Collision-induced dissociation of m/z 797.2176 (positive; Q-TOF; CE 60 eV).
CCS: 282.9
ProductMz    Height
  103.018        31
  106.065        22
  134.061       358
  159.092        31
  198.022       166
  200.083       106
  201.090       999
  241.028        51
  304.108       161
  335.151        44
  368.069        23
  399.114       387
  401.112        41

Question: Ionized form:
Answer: [2M+H]+
Question: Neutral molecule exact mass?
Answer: 398.1049
Question: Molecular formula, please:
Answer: C19H18N4O4S
Question: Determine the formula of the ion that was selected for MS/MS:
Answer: C38H37N8O8S2+
Question: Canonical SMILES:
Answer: CNC(=O)c1ccc(S(=O)(=O)Nc2nnc(-c3ccc4c(c3)CCC4)o2)cc1
